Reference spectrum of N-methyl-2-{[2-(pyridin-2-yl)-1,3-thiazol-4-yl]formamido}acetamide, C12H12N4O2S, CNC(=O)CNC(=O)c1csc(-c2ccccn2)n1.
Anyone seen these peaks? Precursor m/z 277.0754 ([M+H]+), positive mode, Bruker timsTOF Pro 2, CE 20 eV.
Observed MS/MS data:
s, 30-100%: 189.0127, 218.0389. m, 5-30%: 246.0339. w, 0-5%: 207.0232, 259.0659.
